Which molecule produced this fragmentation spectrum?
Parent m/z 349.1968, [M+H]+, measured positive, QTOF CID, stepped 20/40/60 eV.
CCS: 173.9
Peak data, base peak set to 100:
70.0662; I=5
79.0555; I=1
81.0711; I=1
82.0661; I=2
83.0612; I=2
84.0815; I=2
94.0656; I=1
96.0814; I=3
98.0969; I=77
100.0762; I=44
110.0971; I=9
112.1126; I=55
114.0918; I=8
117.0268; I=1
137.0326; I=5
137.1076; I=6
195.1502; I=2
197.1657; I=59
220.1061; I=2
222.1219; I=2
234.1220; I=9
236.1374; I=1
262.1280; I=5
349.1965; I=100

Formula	C14H23F3N6O
Smiles	FC(F)(F)Cn1nnnc1CN1CCCCC1CN1CCOCC1
